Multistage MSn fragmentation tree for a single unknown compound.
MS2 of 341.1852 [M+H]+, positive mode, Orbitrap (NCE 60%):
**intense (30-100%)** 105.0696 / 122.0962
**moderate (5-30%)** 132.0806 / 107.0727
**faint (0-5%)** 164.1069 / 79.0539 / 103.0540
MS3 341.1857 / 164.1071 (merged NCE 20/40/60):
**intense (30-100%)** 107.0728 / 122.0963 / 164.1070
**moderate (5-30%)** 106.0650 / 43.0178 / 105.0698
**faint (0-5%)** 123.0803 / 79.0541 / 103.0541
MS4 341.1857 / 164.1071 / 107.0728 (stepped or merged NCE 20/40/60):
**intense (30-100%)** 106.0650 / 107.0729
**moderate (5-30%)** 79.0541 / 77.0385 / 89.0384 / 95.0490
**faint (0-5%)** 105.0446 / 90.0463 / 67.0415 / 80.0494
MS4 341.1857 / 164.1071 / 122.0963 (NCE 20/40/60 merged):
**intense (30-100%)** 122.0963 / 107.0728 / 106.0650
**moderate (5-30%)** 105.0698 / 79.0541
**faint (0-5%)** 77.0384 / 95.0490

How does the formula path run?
C20H25N2O3+, minus C10H11NO2 gives C10H14NO+, minus C3H5O gives C7H9N+
C20H25N2O3+, minus C10H11NO2 gives C10H14NO+, minus C2H2O gives C8H12N+
1. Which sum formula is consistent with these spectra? C20H24N2O3
2. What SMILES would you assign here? c1cccc(CCNC(CC(=O)Nc2cc(C)ccc2C)C(=O)O)c1
